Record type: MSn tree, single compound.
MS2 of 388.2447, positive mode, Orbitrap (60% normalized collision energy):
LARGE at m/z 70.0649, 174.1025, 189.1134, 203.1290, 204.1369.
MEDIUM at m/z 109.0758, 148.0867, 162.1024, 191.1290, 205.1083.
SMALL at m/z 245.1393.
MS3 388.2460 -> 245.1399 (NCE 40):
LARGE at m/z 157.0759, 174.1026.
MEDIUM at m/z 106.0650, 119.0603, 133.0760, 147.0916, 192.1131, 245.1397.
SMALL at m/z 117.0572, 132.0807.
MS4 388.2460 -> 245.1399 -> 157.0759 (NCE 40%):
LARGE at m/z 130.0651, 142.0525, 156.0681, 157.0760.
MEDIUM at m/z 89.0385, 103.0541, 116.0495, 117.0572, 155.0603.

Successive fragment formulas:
C19H30N7O2+ -(C6H13N3O)-> C13H17N4O+ -(C3H8N2O)-> C10H9N2+
1. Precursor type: [M+H]+
2. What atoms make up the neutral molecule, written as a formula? C19H29N7O2
3. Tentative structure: CCc1noc(CN(C)C(=O)c2nc(C)c(C)c(N3CCC(N(C)C)C3)n2)n1
